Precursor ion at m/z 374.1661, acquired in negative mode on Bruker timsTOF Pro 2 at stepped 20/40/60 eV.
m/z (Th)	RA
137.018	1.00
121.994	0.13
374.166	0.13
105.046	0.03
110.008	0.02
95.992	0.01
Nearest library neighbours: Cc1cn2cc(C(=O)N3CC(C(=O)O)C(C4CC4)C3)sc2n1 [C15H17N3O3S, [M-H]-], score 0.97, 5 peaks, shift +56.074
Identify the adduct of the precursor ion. [M-H]-
What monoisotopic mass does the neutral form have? 375.1729
Formula: C18H25N5O2S
Substructure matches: amide, tertiary amine, piperidine, pyrrolidine, imidazole, thiazole
Molecular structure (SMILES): Cc1cn2cc(C(=O)NC3CC4CCC(C3)N4CC(=O)N(C)C)sc2n1
